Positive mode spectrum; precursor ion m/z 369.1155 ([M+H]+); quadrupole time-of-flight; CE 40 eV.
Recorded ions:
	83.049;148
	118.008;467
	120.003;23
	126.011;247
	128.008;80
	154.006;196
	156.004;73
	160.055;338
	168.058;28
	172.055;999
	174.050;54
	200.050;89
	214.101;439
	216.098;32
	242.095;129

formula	C16H21ClN4O2S
smiles	CCCn1c(O)nnc1SC(C(=O)Nc1ccccc1Cl)C(C)C
